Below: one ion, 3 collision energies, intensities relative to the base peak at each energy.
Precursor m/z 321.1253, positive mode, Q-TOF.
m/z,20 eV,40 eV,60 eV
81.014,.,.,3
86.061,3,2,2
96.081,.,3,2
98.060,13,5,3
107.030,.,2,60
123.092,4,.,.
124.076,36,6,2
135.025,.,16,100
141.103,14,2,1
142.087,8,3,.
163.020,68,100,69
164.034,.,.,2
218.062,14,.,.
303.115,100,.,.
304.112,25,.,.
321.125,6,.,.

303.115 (C16H16FN2O3+) dominates at low energy and 135.025 (C8H4FO+) at high energy.
1. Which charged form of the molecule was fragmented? [M+H]+
2. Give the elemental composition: C16H17FN2O4
3. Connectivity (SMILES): O=C1CCCN1CC(O)CNC(=O)c1ccc(F)c2occc12
4. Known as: 7-fluoro-N-[2-hydroxy-3-(2-oxopyrrolidin-1-yl)propyl]-1-benzofuran-4-carboxamide
